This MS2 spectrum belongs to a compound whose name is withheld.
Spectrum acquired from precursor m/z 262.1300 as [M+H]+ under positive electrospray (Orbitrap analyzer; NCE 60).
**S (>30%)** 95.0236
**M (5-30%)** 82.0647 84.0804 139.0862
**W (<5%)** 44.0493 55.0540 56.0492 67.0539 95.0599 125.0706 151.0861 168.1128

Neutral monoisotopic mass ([M+H]+): 262.1300 - 1.0073 = 261.1227 Da
Even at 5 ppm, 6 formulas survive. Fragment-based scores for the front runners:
C12H15N5O2 +0.6 ppm, 100%
C12H23NOS2 +2.4 ppm, 17%
C7H18F3N5S -3.0 ppm, 11%
C9H16FN5O3 -3.8 ppm, 100%
C7H16ClN9 +3.8 ppm, 18%
Candidate C12H15N5O2 preferred (+0.6 ppm, RDBE 8); candidates such as C9H16FN5O3 achieve the same coverage only with more heteroatom kinds.
Key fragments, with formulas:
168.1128 C8H14N3O+, loss of C4H2N2O
139.0862 C7H11N2O+, loss of C5H5N3O
95.0236 C4H3N2O+, loss of C8H13N3O
84.0804 C5H10N+, loss of C7H6N4O2; tetrahydropyridinium (piperidine type)
82.0647 C5H8N+, loss of C7H8N4O2
The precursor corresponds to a C12H15N5O2 species with structure Cc1noc(C2CCCN(C(=O)c3cn[nH]c3)C2)n1.
Spatial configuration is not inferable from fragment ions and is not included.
